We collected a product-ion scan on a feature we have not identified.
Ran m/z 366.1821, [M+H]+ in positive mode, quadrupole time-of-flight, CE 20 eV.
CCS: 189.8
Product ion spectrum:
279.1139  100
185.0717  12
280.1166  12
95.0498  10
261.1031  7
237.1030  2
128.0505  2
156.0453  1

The [M+H]+ assignment implies a neutral mass of 366.1821 - 1.0073 = 365.1748 Da.
The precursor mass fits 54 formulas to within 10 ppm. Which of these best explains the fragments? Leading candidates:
C12H25FN7O3P +2.1 ppm, 92%
C19H28NO4P -2.1 ppm, 92%
C21H23N3O3 +2.4 ppm, 92%
C14H20FN9O2 +6.6 ppm, 92%
Rather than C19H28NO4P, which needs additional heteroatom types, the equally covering C21H23N3O3 is selected (+2.4 ppm, RDBE 12).
Explaining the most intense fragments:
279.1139 C17H15N2O2+, loss of morpholine (C4H9NO)
261.1031 C17H13N2O+, loss of C4H11NO2
185.0717 C11H9N2O+, loss of C10H15NO2
95.0498 C6H7O+, loss of C15H17N3O2
These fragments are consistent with N-[2-(5-methylfuran-2-yl)-2-(morpholin-4-yl)ethyl]quinoline-2-carboxamide, C21H23N3O3 (Cc1ccc(C(CNC(=O)c2ccc3ccccc3n2)N2CCOCC2)o1).
